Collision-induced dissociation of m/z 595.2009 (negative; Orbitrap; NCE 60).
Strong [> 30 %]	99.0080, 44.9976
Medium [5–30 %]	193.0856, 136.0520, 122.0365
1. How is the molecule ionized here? [M+HCOO]-
2. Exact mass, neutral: 550.2050
3. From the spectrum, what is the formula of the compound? C27H34O12
4. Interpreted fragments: 193.0856 C11H13O3-; 136.0520 C8H8O2-; 122.0365 C7H6O2-; 99.0080 C4H3O3-; 44.9976 CHO2-
5. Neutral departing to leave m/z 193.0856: C17H22O11
6. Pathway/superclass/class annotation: Shikimates and Phenylpropanoids > Lignans > Dibenzylbutyrolactone lignans
7. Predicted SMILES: c1cc(CC2COC(=O)C2(O)Cc2ccc(OC3OC(CO)C(O)C(O)C3O)c(OC)c2)cc(OC)c1OC
8. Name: Tracheloside
9. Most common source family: Asteraceae
